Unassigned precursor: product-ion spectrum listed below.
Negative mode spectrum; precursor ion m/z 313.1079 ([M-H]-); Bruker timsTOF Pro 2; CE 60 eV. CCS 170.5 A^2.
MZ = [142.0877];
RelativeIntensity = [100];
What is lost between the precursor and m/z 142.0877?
C6H6ClN3O
Proposed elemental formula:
C13H19ClN4O3
Which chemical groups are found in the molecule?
carboxylic acid; urea; piperidine; pyrazole; aryl chloride
Translate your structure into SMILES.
n1(C)cc(Cl)c(CNC(=O)N2CC(C)CC(C(=O)O)C2)n1
